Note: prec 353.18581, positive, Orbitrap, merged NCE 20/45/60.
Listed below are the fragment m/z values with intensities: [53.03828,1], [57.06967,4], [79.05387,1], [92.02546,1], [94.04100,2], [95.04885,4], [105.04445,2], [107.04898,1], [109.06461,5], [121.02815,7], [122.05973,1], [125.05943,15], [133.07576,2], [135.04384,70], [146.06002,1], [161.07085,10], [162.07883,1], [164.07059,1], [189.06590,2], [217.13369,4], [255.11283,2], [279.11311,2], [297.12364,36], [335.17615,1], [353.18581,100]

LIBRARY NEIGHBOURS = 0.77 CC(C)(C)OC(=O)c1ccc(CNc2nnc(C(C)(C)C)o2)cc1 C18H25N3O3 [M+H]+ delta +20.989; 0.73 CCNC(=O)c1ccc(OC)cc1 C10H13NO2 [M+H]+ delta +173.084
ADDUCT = [M+H]+
NEUTRAL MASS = 352.1787
FORMULA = C21H24N2O3
NEUTRAL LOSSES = C4H8 (butene) to 297.12364
SMILES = N(C(=O)c1cccc(OC)c1)c1ccc2c(c1)CCC(=O)N2CC(C)C
